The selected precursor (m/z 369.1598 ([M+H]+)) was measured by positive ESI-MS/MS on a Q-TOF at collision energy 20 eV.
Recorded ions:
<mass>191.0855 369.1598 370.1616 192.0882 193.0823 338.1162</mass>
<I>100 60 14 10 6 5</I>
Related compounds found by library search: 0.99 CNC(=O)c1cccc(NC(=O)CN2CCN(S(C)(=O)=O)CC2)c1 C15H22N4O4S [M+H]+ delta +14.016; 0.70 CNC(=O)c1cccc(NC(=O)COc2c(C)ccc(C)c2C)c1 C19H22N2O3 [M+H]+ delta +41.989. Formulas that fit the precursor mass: C16H24N4O4S (+1.9 ppm), C15H29ClN2O4S (-3.1 ppm), C10H25N8O3PS (+4.7 ppm), C14H27ClFN4O2P (-5.1 ppm); 81 CHNOPSFCl formulas within 10 ppm. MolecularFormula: C16H24N4O4S. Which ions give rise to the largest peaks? 338.1162 C15H20N3O4S+. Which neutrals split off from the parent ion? CH5N (methylamine) to 338.1162. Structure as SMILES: CNC(=O)c1cccc(NC(=O)CN2CCCN(S(C)(=O)=O)CC2)c1.
